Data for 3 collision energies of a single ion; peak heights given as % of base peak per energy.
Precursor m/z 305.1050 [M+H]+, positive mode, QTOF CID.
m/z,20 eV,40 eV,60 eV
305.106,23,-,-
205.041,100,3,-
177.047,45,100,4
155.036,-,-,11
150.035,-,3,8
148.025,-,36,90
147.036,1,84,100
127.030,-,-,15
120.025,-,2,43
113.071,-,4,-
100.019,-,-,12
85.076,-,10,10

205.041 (C10H6FN2O2+) dominates at low energy and 147.036 (C8H4FN2+) at high energy.
FRAGMENTS	205.041 C10H6FN2O2+, 177.047 C9H6FN2O+, 147.036 C8H4FN2+, 85.076 C4H9N2+
FORMULA	C14H13FN4O3
SMILES	c1ccc(F)c2ncn(CC(=O)N3CCNC(=O)C3)c(=O)c12
